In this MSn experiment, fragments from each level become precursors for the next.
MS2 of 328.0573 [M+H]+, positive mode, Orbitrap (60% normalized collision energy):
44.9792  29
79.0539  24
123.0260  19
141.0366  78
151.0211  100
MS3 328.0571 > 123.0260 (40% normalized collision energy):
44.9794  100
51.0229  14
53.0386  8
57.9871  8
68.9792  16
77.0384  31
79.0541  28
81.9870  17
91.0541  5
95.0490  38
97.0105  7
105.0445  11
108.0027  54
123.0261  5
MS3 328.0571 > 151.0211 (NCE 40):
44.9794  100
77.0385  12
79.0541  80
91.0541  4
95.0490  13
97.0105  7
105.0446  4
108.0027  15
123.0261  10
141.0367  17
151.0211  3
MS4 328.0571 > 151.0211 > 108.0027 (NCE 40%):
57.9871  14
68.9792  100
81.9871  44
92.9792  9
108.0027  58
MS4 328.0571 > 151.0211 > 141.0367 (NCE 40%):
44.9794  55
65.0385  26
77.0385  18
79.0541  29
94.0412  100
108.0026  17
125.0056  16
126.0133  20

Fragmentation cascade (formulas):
C16H14N3OS2+ -(C9H7N3OS)-> C7H7S+
C16H14N3OS2+ -(C8H7N3S)-> C8H7OS+ -(C2H3O)-> C6H4S+
{"formula": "C16H13N3OS2", "smiles": "CSc1cccc(C(=O)Nc2nc(-c3ccccn3)cs2)c1"}
